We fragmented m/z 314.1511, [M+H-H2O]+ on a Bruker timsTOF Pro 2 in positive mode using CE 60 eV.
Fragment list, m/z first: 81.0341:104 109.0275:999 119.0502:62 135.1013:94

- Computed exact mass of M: 331.1532
- Formula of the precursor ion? C17H20N3O3+
- Peak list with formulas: 109.0275 C6H5O2+; 81.0341 C5H5O+
- How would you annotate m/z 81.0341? C5H5O+
- Neutral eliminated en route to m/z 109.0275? C11H15N3O
- Molecular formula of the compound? C17H21N3O4
- how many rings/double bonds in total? 9
- Substructure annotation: amide, alcohol, piperidine, furan
- Structural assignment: o1cc(C(=O)N2CCCC(O)(Cc3nc(C4CC4)no3)C2)cc1C
